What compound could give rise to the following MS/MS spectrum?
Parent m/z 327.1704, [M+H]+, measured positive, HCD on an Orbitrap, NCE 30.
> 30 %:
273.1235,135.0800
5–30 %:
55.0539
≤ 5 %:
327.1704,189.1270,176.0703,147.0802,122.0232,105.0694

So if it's [M+H]+, the molecule itself is 327.1704 - 1.0073 = 326.1631 Da.
formula_candidates=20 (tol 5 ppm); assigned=C19H22N2O3; error=+0.2 ppm; rdbe=10
Sub-formulas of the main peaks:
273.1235 C15H17N2O3+, loss of C4H6
135.0800 C9H11O+, loss of C10H12N2O2
122.0232 C6H4NO2+, loss of C13H19NO
55.0539 C4H7+, loss of C15H16N2O3
Substructures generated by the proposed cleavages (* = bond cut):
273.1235 *Oc1cc(C(=O)NCCc2ccccc2OC)ccn1
135.0800 *CCc1ccccc1OC
122.0232 *Oc1cc(C(*)=O)ccn1
55.0539 *CC1CC1
Taken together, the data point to COc1ccccc1CCNC(=O)c1ccnc(OCC2CC2)c1 (C19H22N2O3).
